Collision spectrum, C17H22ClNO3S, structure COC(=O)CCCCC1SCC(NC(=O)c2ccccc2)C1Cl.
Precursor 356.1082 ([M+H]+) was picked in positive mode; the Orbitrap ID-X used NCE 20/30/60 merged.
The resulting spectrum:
> 30 %: 122.0599 [C7H8NO+]	105.0333 [C7H5O+] | 5–30 %: 324.0815 [C16H19ClNO2S+]	320.1313 [C17H22NO3S+]	167.0526 [C9H11OS+]	123.0260 [C7H7S+]	95.0488 [C6H7O+]	77.0383 [C6H5+] | ≤ 5 %: 356.1073 [C17H23ClNO3S+]	288.1053 [C16H18NO2S+]	79.0539 [C6H7+]	53.0383 [C4H5+]
